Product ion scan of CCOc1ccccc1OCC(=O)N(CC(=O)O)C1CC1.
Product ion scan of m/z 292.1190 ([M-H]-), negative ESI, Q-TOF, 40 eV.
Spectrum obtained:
strong (>30%): 108.0210 [C6H4O2-] 109.0289 [C6H5O2-]
medium (5-30%): 137.0606 [C8H9O2-] 148.0169 [C8H4O3-]
weak (<5%): 114.0557 [C5H8NO2-]
CCS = 171.3
